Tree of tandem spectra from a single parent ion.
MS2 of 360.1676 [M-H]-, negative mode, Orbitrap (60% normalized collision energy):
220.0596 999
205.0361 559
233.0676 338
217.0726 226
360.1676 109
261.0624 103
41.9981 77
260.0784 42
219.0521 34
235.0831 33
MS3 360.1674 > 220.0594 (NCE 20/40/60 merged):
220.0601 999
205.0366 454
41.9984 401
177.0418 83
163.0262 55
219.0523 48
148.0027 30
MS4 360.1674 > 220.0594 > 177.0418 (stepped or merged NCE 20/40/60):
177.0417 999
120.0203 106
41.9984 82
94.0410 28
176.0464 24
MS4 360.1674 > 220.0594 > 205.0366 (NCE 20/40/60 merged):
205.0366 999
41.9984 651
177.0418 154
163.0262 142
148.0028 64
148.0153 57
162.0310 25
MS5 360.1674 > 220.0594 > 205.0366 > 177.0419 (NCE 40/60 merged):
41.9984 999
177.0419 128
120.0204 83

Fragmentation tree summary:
C17H22N5O4- -(C8H14NO)-> C9H8N4O3- -(C2H3O)-> C7H5N4O2-
C17H22N5O4- -(C8H14NO)-> C9H8N4O3- -(CH3)-> C8H5N4O3- -(CO)-> C7H5N4O2-
{"formula": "C17H23N5O4", "smiles": "Cn1c(=O)c2nc(CCC(=O)NC3CCCCC3)c(=O)[nH]c2n(C)c1=O"}
